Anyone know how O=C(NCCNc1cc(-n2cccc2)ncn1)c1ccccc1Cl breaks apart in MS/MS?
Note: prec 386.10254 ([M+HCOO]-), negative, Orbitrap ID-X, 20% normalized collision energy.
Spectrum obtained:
intense (above 30% of base peak): m/z 340.09604 [C17H15ClN5O-]
moderate (5-30%): m/z 44.99767, 228.08821 [C11H10N5O-]
